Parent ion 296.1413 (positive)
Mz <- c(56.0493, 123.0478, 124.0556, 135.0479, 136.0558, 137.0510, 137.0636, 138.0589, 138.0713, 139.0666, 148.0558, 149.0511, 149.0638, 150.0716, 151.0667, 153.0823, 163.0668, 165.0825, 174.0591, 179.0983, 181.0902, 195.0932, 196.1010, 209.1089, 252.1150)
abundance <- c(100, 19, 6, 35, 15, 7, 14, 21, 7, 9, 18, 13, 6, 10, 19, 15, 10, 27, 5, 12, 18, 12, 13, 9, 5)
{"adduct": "[M+H]+", "formula": "C14H18FN3O3", "smiles": "NCC1CN(c2ccc(N3CCOCC3)c(F)c2)C(=O)O1", "instrument": "Orbitrap ID-X", "collision_energy": "60% (normalized)"}
